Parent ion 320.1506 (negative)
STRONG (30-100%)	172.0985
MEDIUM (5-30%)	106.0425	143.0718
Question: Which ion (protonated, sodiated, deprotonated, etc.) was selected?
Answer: [M-H]-
Question: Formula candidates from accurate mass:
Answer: C17H23NO5 (+0.8 ppm), C15H25F2NO2S (+1.5 ppm), C10H20F5N5O (-2.9 ppm), C17H24ClN3O (-9.1 ppm), C13H24F5NS (+9.1 ppm); 28 CHNOPSFCl formulas within 10 ppm
Question: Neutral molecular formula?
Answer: C17H23NO5
Question: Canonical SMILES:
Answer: COc1ccccc1CC(=O)NCC(C(=O)O)C1CCOCC1
Question: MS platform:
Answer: Bruker timsTOF Pro 2
Question: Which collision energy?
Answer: 40 eV
Question: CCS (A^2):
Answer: 175.2
